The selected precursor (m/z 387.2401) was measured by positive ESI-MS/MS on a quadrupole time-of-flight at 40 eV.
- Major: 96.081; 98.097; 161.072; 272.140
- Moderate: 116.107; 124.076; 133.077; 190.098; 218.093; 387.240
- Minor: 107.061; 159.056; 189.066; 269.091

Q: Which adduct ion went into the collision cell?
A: [M+H]+
Q: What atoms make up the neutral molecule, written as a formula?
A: C21H30N4O3
Q: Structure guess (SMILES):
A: O=C1CN(C(=O)CN2CCC(OCCN3CCCC3)CC2)c2ccccc2N1
